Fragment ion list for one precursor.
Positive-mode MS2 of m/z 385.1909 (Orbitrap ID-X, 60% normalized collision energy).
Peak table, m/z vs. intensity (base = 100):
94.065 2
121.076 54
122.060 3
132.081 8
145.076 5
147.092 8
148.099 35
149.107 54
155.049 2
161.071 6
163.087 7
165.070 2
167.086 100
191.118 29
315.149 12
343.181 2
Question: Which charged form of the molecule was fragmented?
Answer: [M+H]+
Question: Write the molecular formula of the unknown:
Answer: C25H24N2O2
Question: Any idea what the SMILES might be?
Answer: CC(=O)N1CCCc2cc(NC(=O)Cc3ccc(-c4ccccc4)cc3)ccc21
